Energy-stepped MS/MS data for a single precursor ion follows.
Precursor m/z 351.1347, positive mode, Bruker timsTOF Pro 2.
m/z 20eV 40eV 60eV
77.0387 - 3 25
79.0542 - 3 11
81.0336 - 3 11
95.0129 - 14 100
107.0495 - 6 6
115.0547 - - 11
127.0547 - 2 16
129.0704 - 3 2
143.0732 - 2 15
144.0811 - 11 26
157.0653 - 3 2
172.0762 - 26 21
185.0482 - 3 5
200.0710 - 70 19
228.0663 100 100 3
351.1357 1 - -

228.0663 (C13H10NO3+) dominates at low energy and 95.0129 (C5H3O2+) at high energy.
Q: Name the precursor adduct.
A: [M+H]+
Q: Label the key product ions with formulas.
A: 228.0663 C13H10NO3+; 200.0710 C12H10NO2+; 172.0762 C11H10NO+; 144.0811 C10H10N+; 143.0732 C10H9N+; 95.0129 C5H3O2+; 79.0542 C6H7+; 77.0387 C6H5+
Q: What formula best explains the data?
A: C20H18N2O4
Q: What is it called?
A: N-{5-[(2-hydroxy-4-methylphenyl)carbamoyl]-2-methylphenyl}furan-2-carboxamide
Q: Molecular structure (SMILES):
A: c1cc(C)cc(O)c1NC(=O)c1ccc(C)c(NC(=O)c2ccco2)c1
